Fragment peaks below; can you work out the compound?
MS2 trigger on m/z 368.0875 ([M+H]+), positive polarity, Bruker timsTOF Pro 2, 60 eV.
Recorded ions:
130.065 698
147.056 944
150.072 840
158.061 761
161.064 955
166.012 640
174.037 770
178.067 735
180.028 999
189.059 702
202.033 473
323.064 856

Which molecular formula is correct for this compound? C19H14FN3O2S. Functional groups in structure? amide, lactam, benzene ring, thiazole, aryl fluoride. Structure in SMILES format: NC(=O)c1cccc(-c2nc(-c3cc4c(cc3F)NC(=O)CC4)cs2)c1.
